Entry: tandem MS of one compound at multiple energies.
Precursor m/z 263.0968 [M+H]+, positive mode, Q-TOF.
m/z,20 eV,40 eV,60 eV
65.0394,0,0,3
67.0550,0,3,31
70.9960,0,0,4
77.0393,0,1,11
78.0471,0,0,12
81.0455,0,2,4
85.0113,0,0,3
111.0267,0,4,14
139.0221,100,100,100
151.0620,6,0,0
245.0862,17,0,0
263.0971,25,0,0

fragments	245.0862 C12H13N4S+; 139.0221 C7H7OS+; 111.0267 C6H7S+
formula	C12H14N4OS
smiles	Cc1cc(C(=O)NCc2nccc(N)n2)sc1C
name	N-[(4-aminopyrimidin-2-yl)methyl]-4,5-dimethylthiophene-2-carboxamide
